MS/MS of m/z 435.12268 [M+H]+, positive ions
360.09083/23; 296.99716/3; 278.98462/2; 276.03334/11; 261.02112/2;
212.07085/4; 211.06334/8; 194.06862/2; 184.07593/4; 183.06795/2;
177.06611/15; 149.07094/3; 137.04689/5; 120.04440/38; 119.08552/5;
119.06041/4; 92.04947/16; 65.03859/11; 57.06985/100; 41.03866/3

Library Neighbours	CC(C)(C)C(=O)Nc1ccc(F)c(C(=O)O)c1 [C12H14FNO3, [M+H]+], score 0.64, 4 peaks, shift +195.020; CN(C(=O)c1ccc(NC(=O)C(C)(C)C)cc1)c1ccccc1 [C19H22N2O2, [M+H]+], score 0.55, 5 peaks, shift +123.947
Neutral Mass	434.1148
Candidate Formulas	C18H28Cl2F3O2P (-0.5 ppm), C12H22Cl2F2N8O3 (-1.4 ppm), C20H22N2O7S (+1.5 ppm), C29H22S2 (-2.0 ppm); 136 CHNOPSFCl formulas within 5 ppm
Formula	C20H22N2O7S
Fragments	360.09083 C18H18NO5S+, 276.03334 C13H10NO4S+, 177.06611 C9H9N2O2+, 120.04440 C7H6NO+, 119.08552 C9H11+, 92.04947 C6H6N+, 65.03859 C5H5+, 57.06985 C4H9+
Rdbe	11
Smiles	CC(C)(C)C(=O)Oc1ccc(S(=O)(=O)Nc2ccccc2C(=O)NCC(=O)O)cc1
Name	Sivelestat
Instrument	Orbitrap ID-X, MSn scans merged into one pseudo-MS2
Collision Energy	stepped or merged NCE 15/20/40/60
